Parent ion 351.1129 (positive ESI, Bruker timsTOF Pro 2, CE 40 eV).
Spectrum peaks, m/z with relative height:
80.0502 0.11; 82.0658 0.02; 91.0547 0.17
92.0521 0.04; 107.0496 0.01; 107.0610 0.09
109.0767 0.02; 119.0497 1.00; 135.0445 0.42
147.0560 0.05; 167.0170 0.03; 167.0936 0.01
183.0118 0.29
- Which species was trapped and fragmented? [M+H]+
- Neutral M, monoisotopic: 350.1049
- Proposed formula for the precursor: C15H19N4O4S+
- MS2 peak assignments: 183.0118 C8H7O3S+; 119.0497 C8H7O+; 91.0547 C7H7+
- Peak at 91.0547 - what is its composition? C7H7+
- Determine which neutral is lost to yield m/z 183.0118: C7H12N4O
- Anything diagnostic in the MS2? 91.0547 = benzyl/tropylium
- What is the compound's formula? C15H18N4O4S
- What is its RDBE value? 9
- Which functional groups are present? methoxy, sulfonamide, benzene ring, pyrrolidine
- Annotation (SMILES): COC1CN(S(=O)(=O)c2ccc3c(c2)CCO3)CC1c1c[nH]nn1
